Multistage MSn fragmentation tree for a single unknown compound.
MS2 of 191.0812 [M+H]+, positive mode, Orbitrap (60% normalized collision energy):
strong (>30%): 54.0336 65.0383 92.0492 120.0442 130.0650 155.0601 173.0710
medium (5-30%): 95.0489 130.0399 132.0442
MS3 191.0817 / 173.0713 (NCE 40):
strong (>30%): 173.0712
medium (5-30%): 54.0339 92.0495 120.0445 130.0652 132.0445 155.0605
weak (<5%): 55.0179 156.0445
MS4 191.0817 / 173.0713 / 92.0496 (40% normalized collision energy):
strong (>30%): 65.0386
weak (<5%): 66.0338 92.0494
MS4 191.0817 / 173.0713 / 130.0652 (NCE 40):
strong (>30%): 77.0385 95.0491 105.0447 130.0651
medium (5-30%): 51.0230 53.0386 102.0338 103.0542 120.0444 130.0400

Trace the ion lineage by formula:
C10H11N2O2+, minus H2O gives C10H9N2O+, minus CHNO gives C9H8N+
{"formula": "C10H10N2O2", "class": "Organoheterocyclic compounds > Diazanaphthalenes > Benzodiazines", "np_class": "Alkaloids; Anthranilic acid alkaloids", "name": "Chrysogine", "smiles": "CC(O)c1nc(=O)c2ccccc2[nH]1"}
